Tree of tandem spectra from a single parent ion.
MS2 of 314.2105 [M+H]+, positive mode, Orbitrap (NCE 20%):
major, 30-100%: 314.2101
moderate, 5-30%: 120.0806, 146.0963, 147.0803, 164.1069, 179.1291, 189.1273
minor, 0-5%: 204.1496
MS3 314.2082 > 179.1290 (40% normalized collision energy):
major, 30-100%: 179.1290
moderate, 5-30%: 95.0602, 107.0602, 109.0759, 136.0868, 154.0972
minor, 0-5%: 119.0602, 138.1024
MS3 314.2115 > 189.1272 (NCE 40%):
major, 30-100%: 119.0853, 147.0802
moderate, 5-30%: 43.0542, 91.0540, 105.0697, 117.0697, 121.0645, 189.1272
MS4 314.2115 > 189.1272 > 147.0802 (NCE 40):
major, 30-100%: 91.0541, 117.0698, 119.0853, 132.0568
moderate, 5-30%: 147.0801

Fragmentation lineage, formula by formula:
C20H28NO2+ -(C7H11NO)-> C13H17O+ -(C3H6)-> C10H11O+
{"formula": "C20H27NO2", "smiles": "Cc1ccc(NCC(O)COc2cc(C)ccc2C(C)C)cc1"}
